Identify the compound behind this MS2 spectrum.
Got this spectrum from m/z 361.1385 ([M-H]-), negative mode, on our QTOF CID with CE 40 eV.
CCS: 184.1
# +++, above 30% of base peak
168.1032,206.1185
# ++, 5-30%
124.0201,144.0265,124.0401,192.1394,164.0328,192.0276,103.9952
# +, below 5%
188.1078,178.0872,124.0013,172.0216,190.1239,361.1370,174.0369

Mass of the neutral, [M-H]- basis: 361.1385 + 1.0073 = 362.1458 Da
Accurate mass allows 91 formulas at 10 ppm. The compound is C16H21F3N2O4 (+1.2 ppm, 6 rings plus double bonds).
The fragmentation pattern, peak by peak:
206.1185 C12H16NO2-, loss of C4H4F3NO2
168.1032 C9H14NO2-, loss of C7H6F3NO2
144.0265 C6H4F2NO-, loss of C10H16FNO3
124.0401 C6H6NO2-, loss of C10H14F3NO2
124.0201 C6H3FNO-, loss of C10H17F2NO3
Fragment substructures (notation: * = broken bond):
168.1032 *N1C(C(=O)O)CC2CCCCC21
124.0401 *CN1CC(C(*)=O)CC1=O
The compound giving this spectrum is 1-[5-oxo-1-(2,2,2-trifluoroethyl)pyrrolidine-3-carbonyl]-octahydro-1H-indole-2-carboxylic acid, C16H21F3N2O4, SMILES O=C(O)C1CC2CCCCC2N1C(=O)C1CC(=O)N(CC(F)(F)F)C1.
